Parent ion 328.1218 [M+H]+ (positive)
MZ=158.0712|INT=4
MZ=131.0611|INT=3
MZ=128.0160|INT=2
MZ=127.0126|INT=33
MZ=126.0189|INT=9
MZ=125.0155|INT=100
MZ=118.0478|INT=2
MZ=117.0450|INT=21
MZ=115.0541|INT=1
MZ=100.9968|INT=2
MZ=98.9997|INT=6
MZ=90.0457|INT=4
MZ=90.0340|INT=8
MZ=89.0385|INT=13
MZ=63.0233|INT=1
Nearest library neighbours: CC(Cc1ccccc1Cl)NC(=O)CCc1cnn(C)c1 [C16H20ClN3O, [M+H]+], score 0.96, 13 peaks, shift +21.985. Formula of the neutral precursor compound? C18H18ClN3O. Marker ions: 125.0155 = chlorobenzyl. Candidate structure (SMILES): Cc1nc(C(=O)N(C)C(C)Cc2ccc(Cl)cc2)ccc1C#N. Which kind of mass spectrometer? Bruker timsTOF Pro 2. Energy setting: 60 eV. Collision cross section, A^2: 171.2.
